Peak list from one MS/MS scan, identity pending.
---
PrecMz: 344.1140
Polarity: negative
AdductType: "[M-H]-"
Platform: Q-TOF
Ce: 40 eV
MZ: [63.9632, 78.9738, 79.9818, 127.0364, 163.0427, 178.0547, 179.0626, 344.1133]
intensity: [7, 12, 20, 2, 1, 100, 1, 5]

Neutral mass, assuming [M-H]-: 344.1140 + 1.0073 = 345.1213 Da.
At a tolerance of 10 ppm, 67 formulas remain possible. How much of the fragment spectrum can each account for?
C16H21F2NO3S +0.7 ppm, 100%
C11H19N7O4S -1.9 ppm, 100%
C10H23N3O8S +2.0 ppm, 100%
C13H22F3NO4S -2.6 ppm, 100%
Candidates C16H21F2NO3S and C11H19N7O4S share identical fragment coverage; final call C16H21F2NO3S (+0.7 ppm, RDBE 6).
The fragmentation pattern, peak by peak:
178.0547 C6H12NO3S-, loss of C10H8F2
79.9818 H2NO2S-, loss of C16H18F2O
78.9738 HNO2S-, loss of C16H19F2O
63.9632 O2S-, loss of C16H20F2NO
Suggested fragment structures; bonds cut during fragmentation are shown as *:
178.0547 *NS(=O)(=O)CC1CCCCO1
79.9818 *NS(*)(=O)=O
78.9738 *NS(*)(=O)=O
All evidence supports C16H21F2NO3S with the connectivity O=S(=O)(CC1CCCCO1)NC1CCCc2c(F)cc(F)cc21.
